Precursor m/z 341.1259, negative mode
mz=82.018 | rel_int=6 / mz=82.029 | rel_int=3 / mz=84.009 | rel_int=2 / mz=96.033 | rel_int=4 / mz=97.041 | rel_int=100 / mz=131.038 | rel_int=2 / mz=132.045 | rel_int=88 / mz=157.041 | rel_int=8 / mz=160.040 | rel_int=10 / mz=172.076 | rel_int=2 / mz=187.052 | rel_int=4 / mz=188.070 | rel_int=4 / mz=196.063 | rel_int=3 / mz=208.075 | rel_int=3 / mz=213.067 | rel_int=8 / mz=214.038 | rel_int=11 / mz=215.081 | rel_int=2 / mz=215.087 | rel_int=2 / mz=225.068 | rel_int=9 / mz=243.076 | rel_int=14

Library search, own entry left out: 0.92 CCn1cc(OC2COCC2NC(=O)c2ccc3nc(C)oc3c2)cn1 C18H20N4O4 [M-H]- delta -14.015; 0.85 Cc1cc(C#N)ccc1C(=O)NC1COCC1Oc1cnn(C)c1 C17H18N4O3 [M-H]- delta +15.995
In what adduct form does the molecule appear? [M-H]-
Mass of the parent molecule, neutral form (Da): 342.1328
MolecularFormula: C17H18N4O4
Report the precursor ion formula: C17H17N4O4-
Ring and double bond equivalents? 11
Proposed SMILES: Cc1nc2ccc(C(=O)NC3COCC3Oc3cnn(C)c3)cc2o1
Which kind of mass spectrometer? Bruker timsTOF Pro 2
Energy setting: 40 eV
CCS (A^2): 181.8
